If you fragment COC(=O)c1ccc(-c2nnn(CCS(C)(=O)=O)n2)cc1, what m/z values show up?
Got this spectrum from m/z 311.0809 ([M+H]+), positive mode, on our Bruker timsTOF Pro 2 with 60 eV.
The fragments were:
163.050:3 162.056:49 145.040:13 135.047:2 134.061:8 117.057:3 117.046:11 116.050:3 115.056:3 107.017:3[C3H7O2S+] 104.050:5 104.047:2 103.019:3[C7H3O+] 90.034:21 80.982:4 78.985:100[CH3O2S+] 77.039:7[C6H5+] 75.023:5[C6H3+]
Collision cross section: 172.8
